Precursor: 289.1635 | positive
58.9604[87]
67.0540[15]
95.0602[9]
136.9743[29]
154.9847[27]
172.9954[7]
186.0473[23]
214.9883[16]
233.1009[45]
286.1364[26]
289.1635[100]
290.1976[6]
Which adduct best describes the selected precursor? [M+Na]+. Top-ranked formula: C13H22N4O2. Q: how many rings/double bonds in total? 5. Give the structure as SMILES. CC(C)(C)n1cc(C(=O)NCC2CCCCO2)nn1. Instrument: Orbitrap ID-X, MSn scans merged into one pseudo-MS2. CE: stepped or merged NCE 20/30/40/60.
